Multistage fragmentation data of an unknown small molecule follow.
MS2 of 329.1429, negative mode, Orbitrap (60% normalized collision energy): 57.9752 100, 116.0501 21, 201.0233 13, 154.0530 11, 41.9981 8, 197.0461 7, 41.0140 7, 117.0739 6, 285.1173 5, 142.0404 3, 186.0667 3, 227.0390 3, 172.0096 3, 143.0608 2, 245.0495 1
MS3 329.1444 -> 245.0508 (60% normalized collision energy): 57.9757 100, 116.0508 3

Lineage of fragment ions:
C17H21N4OS- -(C6H12)-> C11H9N4OS-
{"adduct": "[M-H]-", "formula": "C17H22N4OS", "smiles": "CCCCCCSc1nnc2c(n1)OC(C)Nc1ccccc1-2"}
